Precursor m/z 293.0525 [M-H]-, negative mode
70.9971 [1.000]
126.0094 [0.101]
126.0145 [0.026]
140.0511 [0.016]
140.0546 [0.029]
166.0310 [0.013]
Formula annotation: C14H15ClN2OS. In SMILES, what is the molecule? CC(C)c1nc(CC(=O)Nc2cccc(Cl)c2)cs1. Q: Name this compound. N-(3-chlorophenyl)-2-[2-(propan-2-yl)-1,3-thiazol-4-yl]acetamide. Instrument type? Bruker timsTOF Pro 2. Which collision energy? 40 eV. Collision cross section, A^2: 175.2.
